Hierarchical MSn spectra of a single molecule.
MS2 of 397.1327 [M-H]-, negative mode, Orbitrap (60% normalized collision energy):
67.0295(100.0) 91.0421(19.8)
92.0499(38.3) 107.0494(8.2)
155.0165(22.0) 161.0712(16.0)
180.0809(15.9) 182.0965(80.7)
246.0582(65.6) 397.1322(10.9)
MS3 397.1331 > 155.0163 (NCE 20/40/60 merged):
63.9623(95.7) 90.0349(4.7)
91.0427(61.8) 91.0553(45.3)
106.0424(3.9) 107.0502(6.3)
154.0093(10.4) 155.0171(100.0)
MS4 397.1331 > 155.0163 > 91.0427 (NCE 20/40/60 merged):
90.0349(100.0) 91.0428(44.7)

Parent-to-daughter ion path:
C20H21N4O3S- -(C13H14N4O)-> C7H7O2S-
Formula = C20H22N4O3S
Smiles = Cc1ccc(S(=O)(=O)Nc2ccccc2C(=O)NCCCn2ccnc2)cc1
